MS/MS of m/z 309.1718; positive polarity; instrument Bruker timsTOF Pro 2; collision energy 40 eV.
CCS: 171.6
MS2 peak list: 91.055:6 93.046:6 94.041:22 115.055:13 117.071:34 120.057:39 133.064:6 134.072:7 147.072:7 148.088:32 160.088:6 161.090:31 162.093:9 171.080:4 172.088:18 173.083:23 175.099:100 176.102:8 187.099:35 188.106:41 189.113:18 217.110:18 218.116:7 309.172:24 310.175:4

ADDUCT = [M+H]+
FORMULA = C18H20N4O
GROUPS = nitrile, benzene ring, morpholine, pyrimidine
NAME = 6-(3-benzylmorpholin-4-yl)-2-ethylpyrimidine-4-carbonitrile
SMILES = CCc1nc(C#N)cc(N2CCOCC2Cc2ccccc2)n1
